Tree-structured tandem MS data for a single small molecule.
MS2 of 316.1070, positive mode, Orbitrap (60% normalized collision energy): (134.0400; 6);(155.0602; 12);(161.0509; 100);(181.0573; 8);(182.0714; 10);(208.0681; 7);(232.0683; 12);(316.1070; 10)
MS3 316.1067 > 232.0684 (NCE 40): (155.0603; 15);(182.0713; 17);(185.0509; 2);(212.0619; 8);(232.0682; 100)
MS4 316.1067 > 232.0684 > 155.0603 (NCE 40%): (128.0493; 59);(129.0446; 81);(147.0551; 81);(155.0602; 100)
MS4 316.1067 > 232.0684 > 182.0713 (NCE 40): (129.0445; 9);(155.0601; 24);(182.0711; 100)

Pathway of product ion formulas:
C14H14F4N3O+ -(C2H6F2O)-> C12H8F2N3+ -(C2HF2N)-> C10H7N2+
C14H14F4N3O+ -(C2H6F2O)-> C12H8F2N3+ -(CF2)-> C11H8N3+
Question: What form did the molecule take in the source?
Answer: [M+H]+
Question: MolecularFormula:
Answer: C14H13F4N3O
Question: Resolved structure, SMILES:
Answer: FC(F)c1nc(N2CCOC(C(F)F)C2)c2ccccc2n1
